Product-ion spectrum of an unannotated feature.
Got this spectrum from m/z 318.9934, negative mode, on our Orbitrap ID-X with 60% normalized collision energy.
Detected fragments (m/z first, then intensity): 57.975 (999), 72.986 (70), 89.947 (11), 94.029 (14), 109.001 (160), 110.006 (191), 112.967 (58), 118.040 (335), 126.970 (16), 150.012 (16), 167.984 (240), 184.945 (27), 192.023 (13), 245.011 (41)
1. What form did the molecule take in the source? [M-H]-
2. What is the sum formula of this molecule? C10H7F3N4OS2
3. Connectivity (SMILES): O=C(CSc1ccccn1)Nc1nnc(C(F)(F)F)s1
4. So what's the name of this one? 2-(2-pyridinylsulfanyl)-N-[5-(trifluoromethyl)-1,3,4-thiadiazol-2-yl]acetamide
